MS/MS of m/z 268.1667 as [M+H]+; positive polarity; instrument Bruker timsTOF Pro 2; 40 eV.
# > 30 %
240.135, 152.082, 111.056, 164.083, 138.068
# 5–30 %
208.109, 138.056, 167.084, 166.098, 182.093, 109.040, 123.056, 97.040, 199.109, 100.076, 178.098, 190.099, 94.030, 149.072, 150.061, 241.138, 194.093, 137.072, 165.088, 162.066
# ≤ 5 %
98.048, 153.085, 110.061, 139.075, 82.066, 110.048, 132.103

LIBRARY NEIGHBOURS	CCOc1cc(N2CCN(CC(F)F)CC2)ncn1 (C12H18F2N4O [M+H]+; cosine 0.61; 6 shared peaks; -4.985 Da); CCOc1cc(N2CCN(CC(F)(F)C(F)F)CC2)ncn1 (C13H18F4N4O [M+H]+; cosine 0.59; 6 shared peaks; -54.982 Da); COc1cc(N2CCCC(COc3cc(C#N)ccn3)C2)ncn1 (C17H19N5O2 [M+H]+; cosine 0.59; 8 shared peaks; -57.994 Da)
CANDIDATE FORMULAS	C10H22FN3O4 (0.0 ppm), C11H26NO4P (-2.0 ppm), C13H21N3O3 (+4.2 ppm), C10H25N3O3S (-8.4 ppm), C8H19F2N7O (-9.3 ppm); 11 CHNOPSFCl formulas within 10 ppm
FORMULA	C13H21N3O3
FRAGMENTS	240.135 C11H18N3O3+; 164.083 C8H10N3O+; 152.082 C7H10N3O+; 138.068 C6H8N3O+; 111.056 C5H7N2O+
NEUTRAL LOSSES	C2H4 (ethylene) to 240.135
SMILES	CCOc1cc(N2CCOC(COC)C2)nc(C)n1
